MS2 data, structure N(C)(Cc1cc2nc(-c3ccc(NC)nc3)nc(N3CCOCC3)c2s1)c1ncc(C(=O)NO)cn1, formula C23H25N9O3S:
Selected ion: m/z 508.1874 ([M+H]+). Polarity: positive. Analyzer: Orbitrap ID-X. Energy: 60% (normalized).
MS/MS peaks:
72.0438 53 C3H6NO+
163.0609 104 C7H7N4O+
241.0541 35 C12H9N4S+
254.0621 65
255.0694 70 C13H11N4S+
256.0770 107
257.0855 34 C13H13N4S+
269.0857 40 C14H13N4S+
270.0917 76
282.0827 109
283.0888 271
284.0964 52 C14H14N5S+
296.0964 142 C15H14N5S+
297.1039 111
308.1489 36
328.1222 107 C16H18N5OS+
340.1214 32 C17H18N5OS+
341.1301 999
391.1439 69 C19H19N8S+
418.1650 47
